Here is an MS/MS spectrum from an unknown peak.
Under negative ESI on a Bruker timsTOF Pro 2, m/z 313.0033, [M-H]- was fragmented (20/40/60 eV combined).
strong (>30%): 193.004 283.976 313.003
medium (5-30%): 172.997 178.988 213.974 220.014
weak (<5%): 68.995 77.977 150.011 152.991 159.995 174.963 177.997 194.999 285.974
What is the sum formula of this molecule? C10H10ClF3N2O2S. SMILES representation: FC(F)(F)c1cc(Cl)ccc1S(=O)(=O)NC1CNC1.
